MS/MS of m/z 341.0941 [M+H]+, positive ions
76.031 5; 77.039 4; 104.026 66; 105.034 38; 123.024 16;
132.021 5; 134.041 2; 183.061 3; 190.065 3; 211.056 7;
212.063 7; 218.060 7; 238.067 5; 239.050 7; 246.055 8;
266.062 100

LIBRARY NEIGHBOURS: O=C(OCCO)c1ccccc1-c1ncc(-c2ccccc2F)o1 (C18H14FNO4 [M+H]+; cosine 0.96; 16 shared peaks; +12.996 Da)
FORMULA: C18H13FN2O4
SMILES: NC(=O)COC(=O)c1ccccc1-c1ncc(-c2ccccc2F)o1
INSTRUMENT: Bruker timsTOF Pro 2
COLLISION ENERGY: 40 eV
CCS: 174.5
